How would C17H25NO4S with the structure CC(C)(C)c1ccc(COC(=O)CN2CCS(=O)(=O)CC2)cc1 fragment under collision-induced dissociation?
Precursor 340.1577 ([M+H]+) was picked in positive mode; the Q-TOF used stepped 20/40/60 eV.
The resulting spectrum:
**over 30%** 147.118 [C11H15+]
**5 to 30%** 91.057; 117.071 [C9H9+]; 119.086 [C9H11+]; 132.095 [C10H12+]
**up to 5%** 340.160 [C17H26NO4S+]
